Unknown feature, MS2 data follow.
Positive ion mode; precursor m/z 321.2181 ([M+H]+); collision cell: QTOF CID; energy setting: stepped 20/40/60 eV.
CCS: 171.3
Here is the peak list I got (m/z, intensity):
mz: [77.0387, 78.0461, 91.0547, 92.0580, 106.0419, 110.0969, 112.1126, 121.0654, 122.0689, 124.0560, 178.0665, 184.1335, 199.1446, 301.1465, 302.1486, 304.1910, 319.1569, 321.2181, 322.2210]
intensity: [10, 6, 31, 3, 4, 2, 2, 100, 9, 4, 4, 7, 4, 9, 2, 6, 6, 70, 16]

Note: [M+H]+ assumed; M = 321.2181 - 1.0073 = 320.2108 Da.
Against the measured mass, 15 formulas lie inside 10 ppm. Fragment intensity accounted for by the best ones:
C18H28N2O3 +2.6 ppm, 82%
C16H25FN6 -5.2 ppm, 25%
C23H28O -10.0 ppm, 67%
Annotation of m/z 184.1335 as C10H18NO2+ requires C18H28N2O3; C23H28O cannot supply it.
Fragment-based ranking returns C18H28N2O3; error = +2.6 ppm, RDBE = 6.
The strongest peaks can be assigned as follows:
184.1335 C10H18NO2+, loss of C8H11NO
121.0654 C8H9O+, loss of C10H20N2O2
91.0547 C7H7+, loss of C11H22N2O3; benzyl/tropylium
78.0461 C6H6+, loss of C12H23N2O3
77.0387 C6H5+, loss of C12H24N2O3; phenyl
Cleaved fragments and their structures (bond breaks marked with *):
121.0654 *Cc1cccc(OC)c1
91.0547 *Cc1cccc(*)c1
78.0461 *c1cccc(*)c1
77.0387 *c1cccc(*)c1
Solution: 1-[2-(aminomethyl)-3-methylpiperidin-1-yl]-2-[(3-methoxyphenyl)methoxy]propan-1-one (C18H28N2O3), SMILES COc1cccc(COC(C)C(=O)N2CCCC(C)C2CN)c1.
